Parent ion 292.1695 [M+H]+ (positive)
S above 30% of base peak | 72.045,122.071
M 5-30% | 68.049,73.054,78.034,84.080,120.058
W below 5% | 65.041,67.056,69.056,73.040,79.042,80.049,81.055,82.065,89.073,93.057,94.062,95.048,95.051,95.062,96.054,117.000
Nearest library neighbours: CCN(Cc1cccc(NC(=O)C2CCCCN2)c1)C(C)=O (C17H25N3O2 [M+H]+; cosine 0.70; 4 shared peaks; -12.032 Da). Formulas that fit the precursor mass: C20H21NO (-0.3 ppm), C10H19F2N7O (+1.1 ppm), C12H23ClFN5 (-1.3 ppm), C12H25N3O3S (+1.9 ppm); 14 CHNOPSFCl formulas within 10 ppm. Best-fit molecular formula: C12H25N3O3S. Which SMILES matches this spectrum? CC(C)CS(=O)(=O)N1CCC(NC(=O)N(C)C)CC1. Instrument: Bruker timsTOF Pro 2. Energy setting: 60 eV. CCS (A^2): 164.2.
